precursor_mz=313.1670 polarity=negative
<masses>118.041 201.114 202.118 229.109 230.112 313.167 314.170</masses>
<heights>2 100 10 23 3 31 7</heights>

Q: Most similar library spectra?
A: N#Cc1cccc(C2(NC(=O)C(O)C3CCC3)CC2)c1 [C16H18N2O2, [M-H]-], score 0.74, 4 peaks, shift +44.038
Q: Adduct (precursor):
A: [M-H]-
Q: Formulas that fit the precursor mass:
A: C17H22N4O2 (0.0 ppm), C12H23ClN8 (+2.7 ppm), C12H25F3N4S (-2.9 ppm), C11H27ClN4O4 (+7.0 ppm); 29 CHNOPSFCl formulas within 10 ppm
Q: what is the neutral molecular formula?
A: C17H22N4O2
Q: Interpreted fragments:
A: 229.109 C12H13N4O-; 201.114 C11H13N4-
Q: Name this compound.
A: 6-{[1-(2-cyclopropyl-2-hydroxypropanoyl)piperidin-4-yl]amino}pyridine-3-carbonitrile
Q: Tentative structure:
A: CC(O)(C(=O)N1CCC(Nc2ccc(C#N)cn2)CC1)C1CC1
Q: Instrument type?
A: Bruker timsTOF Pro 2
Q: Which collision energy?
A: 20 eV
Q: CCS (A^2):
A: 181.4
